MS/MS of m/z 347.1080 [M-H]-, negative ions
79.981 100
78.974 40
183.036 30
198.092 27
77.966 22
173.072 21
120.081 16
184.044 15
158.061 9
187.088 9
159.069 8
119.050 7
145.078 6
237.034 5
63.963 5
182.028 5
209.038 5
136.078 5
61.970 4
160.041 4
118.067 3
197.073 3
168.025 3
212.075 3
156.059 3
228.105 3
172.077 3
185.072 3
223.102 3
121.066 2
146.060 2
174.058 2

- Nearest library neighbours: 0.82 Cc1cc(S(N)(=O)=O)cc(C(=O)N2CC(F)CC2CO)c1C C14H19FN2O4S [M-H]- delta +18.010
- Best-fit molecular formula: C17H20N2O4S
- Proposed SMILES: Cc1cc(S(N)(=O)=O)cc(C(=O)N2CCCC2c2ccco2)c1C
- Instrument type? Bruker timsTOF Pro 2
- Collision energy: 60 eV
- CCS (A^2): 182.6
